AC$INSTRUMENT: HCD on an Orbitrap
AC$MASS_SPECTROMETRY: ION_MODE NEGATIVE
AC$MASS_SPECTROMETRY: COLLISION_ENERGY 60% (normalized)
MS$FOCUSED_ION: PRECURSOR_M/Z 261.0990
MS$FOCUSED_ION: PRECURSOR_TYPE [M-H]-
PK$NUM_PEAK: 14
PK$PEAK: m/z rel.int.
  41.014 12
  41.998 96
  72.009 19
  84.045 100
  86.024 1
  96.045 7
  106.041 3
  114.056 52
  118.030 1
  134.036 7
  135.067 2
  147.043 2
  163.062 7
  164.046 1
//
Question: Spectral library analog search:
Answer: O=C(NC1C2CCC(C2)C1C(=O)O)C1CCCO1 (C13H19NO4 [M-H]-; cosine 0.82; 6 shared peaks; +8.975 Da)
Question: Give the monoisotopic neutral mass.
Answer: 262.1066
Question: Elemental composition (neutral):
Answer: C12H14N4O3
Question: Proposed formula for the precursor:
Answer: C12H13N4O3-
Question: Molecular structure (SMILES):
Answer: O=C(NCc1nc(-c2ccco2)n[nH]1)C1CCCO1
